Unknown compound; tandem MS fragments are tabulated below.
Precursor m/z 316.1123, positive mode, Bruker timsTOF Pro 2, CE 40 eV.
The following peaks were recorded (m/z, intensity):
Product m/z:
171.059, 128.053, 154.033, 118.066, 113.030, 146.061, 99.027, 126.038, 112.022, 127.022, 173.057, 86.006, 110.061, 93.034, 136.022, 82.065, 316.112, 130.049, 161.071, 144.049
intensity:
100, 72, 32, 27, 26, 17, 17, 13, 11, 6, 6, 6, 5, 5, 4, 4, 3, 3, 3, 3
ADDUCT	[M+H]+
FORMULA	C16H17N3O2S
SMILES	CC(C)c1ncsc1C(=O)NC1Cc2ccccc2NC1=O
NAME	N-(2-oxo-1,2,3,4-tetrahydroquinolin-3-yl)-4-(propan-2-yl)-1,3-thiazole-5-carboxamide
